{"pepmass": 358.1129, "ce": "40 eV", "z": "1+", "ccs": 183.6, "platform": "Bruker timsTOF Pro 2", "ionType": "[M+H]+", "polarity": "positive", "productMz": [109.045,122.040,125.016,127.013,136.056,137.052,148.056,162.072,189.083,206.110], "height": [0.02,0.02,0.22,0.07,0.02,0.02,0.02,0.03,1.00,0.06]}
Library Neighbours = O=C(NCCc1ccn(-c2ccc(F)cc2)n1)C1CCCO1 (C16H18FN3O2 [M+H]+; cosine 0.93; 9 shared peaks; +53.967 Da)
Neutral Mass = 357.1044
Formula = C19H17ClFN3O
Rdbe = 12
Groups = amide, benzene ring, pyrazole, aryl fluoride, aryl chloride
Smiles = c1cc(-n2ccc(CCNC(=O)Cc3ccc(Cl)cc3)n2)ccc1F
Name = 2-(4-chlorophenyl)-N-{2-[1-(4-fluorophenyl)-1H-pyrazol-3-yl]ethyl}acetamide
